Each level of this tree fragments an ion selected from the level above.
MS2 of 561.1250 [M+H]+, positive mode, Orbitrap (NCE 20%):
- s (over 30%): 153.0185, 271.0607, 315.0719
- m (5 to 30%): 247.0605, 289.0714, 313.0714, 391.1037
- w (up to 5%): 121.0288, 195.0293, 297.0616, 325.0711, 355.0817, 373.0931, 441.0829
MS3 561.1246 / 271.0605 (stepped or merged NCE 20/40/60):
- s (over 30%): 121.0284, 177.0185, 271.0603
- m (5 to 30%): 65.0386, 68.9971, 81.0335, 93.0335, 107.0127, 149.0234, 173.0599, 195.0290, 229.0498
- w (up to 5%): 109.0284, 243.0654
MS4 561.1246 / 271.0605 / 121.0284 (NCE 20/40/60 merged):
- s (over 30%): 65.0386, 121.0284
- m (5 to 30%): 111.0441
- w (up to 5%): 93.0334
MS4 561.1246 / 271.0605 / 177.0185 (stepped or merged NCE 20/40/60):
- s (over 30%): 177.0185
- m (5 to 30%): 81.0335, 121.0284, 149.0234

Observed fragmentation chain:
C26H25O14+, minus C11H14O9 gives C15H11O5+, minus C8H6O3 gives C7H5O2+
C26H25O14+, minus C11H14O9 gives C15H11O5+, minus C6H6O gives C9H5O4+
- Composition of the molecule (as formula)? C26H24O14
- Structural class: Carbohydrates and carbohydrate conjugates
- Molecular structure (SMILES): O=C(OC1C(c2c(O)cc(O)c(C(=O)c3ccc(O)cc3)c2O)OC(CO)C(O)C1O)c1cc(O)c(O)c(O)c1
